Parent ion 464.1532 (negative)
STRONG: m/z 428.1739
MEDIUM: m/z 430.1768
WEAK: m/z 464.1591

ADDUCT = [M+Cl]-
CANDIDATE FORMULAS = C13H26ClF6N7 (-1.0 ppm), C23H28ClN3O3 (+4.4 ppm), C13H23F4N9O3 (-5.1 ppm), C19H26F3N5OS (+6.5 ppm); 133 CHNOPSFCl formulas within 10 ppm
FORMULA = C23H28ClN3O3
SMILES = O=C(Nc1ccc(Cl)c(CN2CCOCC2)c1)c1cccc(CN2CCOCC2)c1
INSTRUMENT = Bruker timsTOF Pro 2
COLLISION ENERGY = 20 eV
CCS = 230.1
